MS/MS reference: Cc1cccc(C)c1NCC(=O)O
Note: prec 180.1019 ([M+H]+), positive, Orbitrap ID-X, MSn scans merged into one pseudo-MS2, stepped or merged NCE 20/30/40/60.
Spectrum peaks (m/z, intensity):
strong (>30%): 121.089 [C8H11N+] 134.096 [C9H12N+] 106.065 [C7H8N+] 105.070 [C8H9+] 120.081 [C8H10N+]
medium (5-30%): 95.049 180.102 [C10H14NO2+] 79.054
